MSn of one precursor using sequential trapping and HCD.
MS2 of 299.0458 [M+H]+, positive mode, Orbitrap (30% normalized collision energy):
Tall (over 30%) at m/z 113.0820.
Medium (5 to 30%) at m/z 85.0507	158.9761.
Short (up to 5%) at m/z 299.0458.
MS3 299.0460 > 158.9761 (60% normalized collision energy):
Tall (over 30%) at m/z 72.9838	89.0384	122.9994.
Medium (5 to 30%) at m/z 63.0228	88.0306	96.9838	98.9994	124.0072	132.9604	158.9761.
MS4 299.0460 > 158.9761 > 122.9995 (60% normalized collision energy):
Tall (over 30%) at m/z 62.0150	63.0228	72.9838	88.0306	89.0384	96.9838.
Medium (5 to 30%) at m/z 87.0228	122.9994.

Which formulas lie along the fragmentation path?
C12H13Cl2N4O+ -(C5H8N4O)-> C7H5Cl2+ -(ClH)-> C7H4Cl+
formula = C12H12Cl2N4O
smiles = CCn1cnnc1NC(=O)Cc1ccc(Cl)c(Cl)c1
